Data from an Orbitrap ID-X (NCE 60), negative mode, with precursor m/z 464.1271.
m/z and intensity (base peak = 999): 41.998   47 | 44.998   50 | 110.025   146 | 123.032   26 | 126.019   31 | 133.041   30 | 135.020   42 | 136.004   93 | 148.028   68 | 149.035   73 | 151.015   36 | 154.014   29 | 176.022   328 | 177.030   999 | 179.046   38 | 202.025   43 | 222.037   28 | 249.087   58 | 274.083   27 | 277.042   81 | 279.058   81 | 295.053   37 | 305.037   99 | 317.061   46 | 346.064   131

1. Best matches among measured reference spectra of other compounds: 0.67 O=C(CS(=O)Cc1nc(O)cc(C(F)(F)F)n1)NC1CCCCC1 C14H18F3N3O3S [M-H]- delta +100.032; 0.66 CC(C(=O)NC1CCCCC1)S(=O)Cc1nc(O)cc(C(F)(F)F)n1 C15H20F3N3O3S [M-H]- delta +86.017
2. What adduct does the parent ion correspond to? [M+HCOO]-
3. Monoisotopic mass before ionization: 419.1293
4. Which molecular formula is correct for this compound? C20H19F2N3O5
5. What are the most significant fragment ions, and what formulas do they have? 177.030 C8H5N2O3-, 136.004 C6H2NO3-, 110.025 C5H4NO2-
6. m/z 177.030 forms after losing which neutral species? C13H15F2NO4
7. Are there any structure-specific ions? 41.998 = cyanate
8. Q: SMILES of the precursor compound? Fc1ccc(CNC(=O)c2cn3c(c(O)c2=O)C(=O)N2C(C)CCOC2C3)c(F)c1
9. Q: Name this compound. Dolutegravir
